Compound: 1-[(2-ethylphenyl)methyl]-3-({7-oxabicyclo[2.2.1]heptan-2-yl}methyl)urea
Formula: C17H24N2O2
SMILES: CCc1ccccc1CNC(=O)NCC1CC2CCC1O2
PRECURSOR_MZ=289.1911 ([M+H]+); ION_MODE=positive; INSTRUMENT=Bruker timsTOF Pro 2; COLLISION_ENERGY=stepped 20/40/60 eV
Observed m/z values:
67.055 4 C5H7+
77.039 26 C6H5+
81.070 3 C6H9+
82.066 3 C5H8N+
91.055 55 C7H7+
93.071 39 C7H9+
103.054 8 C8H7+
104.063 8 C8H8+
110.097 32 C7H12N+
111.081 14 C7H11O+
115.055 4 C9H7+
117.071 20 C9H9+
119.086 100 C9H11+
128.108 65 C7H14NO+
136.112 5 C9H14N+
289.191 64 C17H25N2O2+
